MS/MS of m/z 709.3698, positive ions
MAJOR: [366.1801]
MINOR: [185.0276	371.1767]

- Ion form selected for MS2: [2M+Na]+
- Formula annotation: C19H25N3O3
- Instrument: Bruker timsTOF Pro 2
- Energy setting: stepped 20/40/60 eV
- CCS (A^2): 263.0
